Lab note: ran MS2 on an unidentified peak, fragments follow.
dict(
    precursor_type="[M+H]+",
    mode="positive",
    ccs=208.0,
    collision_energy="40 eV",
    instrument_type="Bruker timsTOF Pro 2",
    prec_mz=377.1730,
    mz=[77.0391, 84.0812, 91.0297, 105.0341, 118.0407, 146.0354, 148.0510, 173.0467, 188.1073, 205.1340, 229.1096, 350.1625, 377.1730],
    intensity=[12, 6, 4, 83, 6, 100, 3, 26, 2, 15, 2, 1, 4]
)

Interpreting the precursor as [M+H]+ gives M = 377.1730 - 1.0073, i.e. 376.1657 Da.
Formula: C20H20N6O2, +2.5 ppm, RDBE 14 (one of 96 candidates at 10 ppm).
Assign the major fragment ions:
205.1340 C12H17N2O+, loss of C8H4N4O
173.0467 C8H5N4O+, loss of C12H16N2O
105.0341 C7H5O+, loss of C13H16N6O; benzoyl
84.0812 C5H10N+, loss of C15H11N5O2; tetrahydropyridinium (piperidine type)
77.0391 C6H5+, loss of C14H16N6O2; phenyl
Compound: O=C(NC1CCN(C(=O)c2ccc(-n3cncn3)nc2)CC1)c1ccccc1; Formula: C20H20N6O2
